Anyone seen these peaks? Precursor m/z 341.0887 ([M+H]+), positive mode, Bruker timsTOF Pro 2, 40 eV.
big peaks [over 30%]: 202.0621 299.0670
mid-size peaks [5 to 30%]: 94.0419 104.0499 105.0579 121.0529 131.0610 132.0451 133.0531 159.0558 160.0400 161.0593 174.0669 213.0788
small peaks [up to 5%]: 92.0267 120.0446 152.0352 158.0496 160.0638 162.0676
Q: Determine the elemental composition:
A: C16H12N4O5
Q: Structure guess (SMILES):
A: c1cc(NC(=O)COc2cccc([N+](=O)[O-])c2)cc(-c2nnco2)c1
